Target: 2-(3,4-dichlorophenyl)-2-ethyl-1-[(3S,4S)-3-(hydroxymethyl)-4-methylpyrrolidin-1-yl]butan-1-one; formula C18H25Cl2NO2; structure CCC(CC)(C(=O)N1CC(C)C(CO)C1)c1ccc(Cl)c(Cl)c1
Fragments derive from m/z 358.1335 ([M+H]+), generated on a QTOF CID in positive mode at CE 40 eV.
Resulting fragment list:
mz,intensity
158.9770,999
172.9928,948
314.0721,254
137.0159,61
215.0395,43
170.9768,41
98.0973,27
286.0767,25
116.1078,22
